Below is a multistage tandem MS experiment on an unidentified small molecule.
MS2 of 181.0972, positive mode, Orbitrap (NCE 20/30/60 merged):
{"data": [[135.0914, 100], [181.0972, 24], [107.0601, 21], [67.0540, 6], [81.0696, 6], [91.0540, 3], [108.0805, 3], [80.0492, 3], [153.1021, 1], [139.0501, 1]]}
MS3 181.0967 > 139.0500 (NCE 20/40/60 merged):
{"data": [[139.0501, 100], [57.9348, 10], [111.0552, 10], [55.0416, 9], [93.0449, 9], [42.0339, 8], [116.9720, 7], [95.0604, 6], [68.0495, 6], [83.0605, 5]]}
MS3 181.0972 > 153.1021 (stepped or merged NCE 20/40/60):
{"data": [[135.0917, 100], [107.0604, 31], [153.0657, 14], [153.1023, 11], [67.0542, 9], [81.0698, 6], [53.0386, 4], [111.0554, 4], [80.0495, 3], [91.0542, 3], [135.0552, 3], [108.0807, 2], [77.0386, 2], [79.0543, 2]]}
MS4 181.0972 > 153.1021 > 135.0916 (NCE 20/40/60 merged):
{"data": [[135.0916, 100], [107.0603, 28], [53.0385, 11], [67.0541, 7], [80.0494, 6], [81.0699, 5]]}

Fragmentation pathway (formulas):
C9H13N2O2+ -(C3H6)-> C6H7N2O2+
C9H13N2O2+ -(CO)-> C8H13N2O+ -(H2O)-> C8H11N2+
Question: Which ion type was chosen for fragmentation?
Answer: [M+H]+
Question: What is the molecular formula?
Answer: C9H12N2O2
Question: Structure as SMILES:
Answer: O=C(O)Cc1n[nH]c2c1CCCC2
